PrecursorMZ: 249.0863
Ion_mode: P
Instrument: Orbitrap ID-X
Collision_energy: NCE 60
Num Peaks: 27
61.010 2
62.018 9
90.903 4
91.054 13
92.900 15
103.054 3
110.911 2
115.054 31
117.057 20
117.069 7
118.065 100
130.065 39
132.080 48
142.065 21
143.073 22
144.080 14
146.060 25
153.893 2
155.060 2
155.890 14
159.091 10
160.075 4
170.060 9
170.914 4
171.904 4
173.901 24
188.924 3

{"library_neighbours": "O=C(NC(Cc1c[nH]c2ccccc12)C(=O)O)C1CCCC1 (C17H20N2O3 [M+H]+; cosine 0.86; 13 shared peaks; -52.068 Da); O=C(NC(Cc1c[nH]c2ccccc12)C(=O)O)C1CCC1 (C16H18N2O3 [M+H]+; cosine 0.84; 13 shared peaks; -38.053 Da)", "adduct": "[M+H]+", "formula": "C12H12N2O4"}
